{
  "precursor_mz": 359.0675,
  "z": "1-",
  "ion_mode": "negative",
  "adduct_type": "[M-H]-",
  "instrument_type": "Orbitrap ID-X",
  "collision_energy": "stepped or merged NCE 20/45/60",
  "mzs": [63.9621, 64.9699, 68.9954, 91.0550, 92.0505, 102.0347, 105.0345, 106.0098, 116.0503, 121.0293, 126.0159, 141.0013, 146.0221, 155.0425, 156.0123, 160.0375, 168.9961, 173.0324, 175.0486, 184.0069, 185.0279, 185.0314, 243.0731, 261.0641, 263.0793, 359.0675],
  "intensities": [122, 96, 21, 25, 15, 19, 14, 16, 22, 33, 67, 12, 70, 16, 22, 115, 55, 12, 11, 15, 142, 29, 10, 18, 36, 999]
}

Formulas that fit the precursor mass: C8H19Cl2N8O2P (+0.6 ppm), C15H15F3N2O3S (-2.1 ppm), C13H15ClF2N6S (+3.4 ppm); 73 CHNOPSFCl formulas within 5 ppm
Suggest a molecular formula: C15H15F3N2O3S
Any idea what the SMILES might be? COCc1ccccc1S(=O)(=O)NCc1cccc(C(F)(F)F)n1
